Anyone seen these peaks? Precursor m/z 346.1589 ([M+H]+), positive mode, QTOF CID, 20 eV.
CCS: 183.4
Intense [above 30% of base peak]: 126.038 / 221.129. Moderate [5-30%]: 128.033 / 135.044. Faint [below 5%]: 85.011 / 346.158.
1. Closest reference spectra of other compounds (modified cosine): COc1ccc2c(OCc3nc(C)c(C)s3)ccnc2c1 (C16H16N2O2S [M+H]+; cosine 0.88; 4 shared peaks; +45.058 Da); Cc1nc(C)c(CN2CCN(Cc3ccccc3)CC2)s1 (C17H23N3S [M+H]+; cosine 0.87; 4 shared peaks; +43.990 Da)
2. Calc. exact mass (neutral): 345.1511
3. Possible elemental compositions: C18H23N3O2S (+1.5 ppm), C11H20FN9OS (+6.0 ppm), C12H23ClF3N5O (-7.8 ppm), C12H28ClN3O4S (+7.9 ppm); 58 CHNOPSFCl formulas within 10 ppm
4. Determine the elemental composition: C18H23N3O2S
5. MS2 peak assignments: 221.129 C12H17N2O2+; 135.044 C8H7O2+; 126.038 C6H8NS+
6. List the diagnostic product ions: 135.044 = methylenedioxybenzyl or methoxybenzoyl
7. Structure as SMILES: c1(OC)ccccc1C(=O)N1CCN(Cc2sc(C)nc2C)CC1
8. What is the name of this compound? 1-[(2,4-dimethyl-1,3-thiazol-5-yl)methyl]-4-(2-methoxybenzoyl)piperazine
